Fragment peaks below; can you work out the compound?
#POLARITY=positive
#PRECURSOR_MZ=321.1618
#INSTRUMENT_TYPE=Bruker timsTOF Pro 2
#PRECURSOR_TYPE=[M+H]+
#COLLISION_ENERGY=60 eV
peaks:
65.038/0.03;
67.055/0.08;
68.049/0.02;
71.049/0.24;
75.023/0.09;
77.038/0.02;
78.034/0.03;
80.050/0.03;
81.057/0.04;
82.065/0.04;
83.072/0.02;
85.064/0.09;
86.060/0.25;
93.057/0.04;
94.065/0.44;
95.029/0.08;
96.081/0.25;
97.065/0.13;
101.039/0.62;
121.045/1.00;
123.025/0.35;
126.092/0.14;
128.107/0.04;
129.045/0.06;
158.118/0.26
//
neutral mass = 320.1536
precursor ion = C17H22FN2O3+
fragments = 158.118 C8H16NO2+, 96.081 C6H10N+, 94.065 C6H8N+
formula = C17H21FN2O3
rdbe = 8
smiles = COCC1CC(OC)CN1Cc1ncc(-c2ccccc2F)o1
